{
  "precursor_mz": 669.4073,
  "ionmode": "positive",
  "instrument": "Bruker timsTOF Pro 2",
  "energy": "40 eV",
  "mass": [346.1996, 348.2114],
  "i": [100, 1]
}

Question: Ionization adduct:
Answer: [2M+Na]+
Question: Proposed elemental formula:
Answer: C18H29NO4
